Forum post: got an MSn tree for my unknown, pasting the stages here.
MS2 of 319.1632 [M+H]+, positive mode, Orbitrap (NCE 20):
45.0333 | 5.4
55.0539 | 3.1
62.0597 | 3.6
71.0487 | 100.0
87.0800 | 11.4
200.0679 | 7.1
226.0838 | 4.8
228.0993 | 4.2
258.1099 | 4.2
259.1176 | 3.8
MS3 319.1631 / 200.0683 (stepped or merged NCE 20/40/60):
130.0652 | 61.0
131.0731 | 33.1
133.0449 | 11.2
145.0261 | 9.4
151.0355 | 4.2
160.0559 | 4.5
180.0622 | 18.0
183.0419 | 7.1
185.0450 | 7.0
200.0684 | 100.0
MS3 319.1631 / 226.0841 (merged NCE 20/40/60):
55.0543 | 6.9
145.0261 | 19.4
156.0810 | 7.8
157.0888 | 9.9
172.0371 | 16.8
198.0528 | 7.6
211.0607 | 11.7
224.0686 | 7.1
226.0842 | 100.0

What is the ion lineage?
C15H22F3N2O2+, minus C5H13NO2 gives C10H9F3N+
C15H22F3N2O2+, minus C3H11NO2 gives C12H11F3N+
FORMULA	C15H21F3N2O2
NAME	fluvoxamine
SMILES	COCCCCC(=NOCCN)c1ccc(C(F)(F)F)cc1
